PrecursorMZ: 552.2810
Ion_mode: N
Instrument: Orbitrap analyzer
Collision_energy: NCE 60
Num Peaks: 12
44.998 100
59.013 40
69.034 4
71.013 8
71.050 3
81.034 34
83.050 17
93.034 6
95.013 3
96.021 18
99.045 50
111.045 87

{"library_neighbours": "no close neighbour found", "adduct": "[M+HCOO]-", "neutral_mass": "507.2832", "formula": "C27H41NO8", "rdbe": "8", "class": "Fatty Acyls", "np_class": "Fatty acids / Fatty amides / N-acyl amines", "smiles": "C(C)(=O)OC(C)C=CC(=O)NC1CC(C)C(CC=C(C)C=CC2OC(C)(O)CC3(CO3)C2O)OC1C", "reported_from": "Burkholderia thailandensis"}
